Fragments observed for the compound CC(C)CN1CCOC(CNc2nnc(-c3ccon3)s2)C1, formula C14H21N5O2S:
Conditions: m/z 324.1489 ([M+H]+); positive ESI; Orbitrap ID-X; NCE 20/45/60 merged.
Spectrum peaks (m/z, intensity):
strong (30-100%):
207.0333 225.0440 324.1482
medium (5-30%):
44.0494 54.0336 56.0493 57.0697 58.0649 71.9899 86.0055 95.0236 98.0597 100.0754 100.1118 122.0345 148.0502 154.0066 154.1224 156.1381 181.0176
